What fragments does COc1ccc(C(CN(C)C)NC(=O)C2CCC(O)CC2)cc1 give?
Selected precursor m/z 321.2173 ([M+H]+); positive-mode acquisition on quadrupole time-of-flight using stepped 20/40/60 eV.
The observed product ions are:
# peak_mz,Relative [%],ion
178.1232,100.0,C11H16NO+
276.1602,44.4,C16H22NO3+
321.2182,40.1,C18H29N2O3+
163.0995,27.8,C10H13NO+
150.0918,27.7,C9H12NO+
148.0760,21.7,C9H10NO+
81.0705,20.7,C6H9+
121.0652,11.2,C8H9O+
135.0792,9.5,C9H11O+
147.1045,8.7,C10H13N+
146.0968,7.3,C10H12N+
79.0548,6.8,C6H7+
105.0704,4.9,C8H9+
91.0547,4.6,C7H7+
120.0811,4.2,C8H10N+
118.0655,4.0,C8H8N+
CCS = 187.2
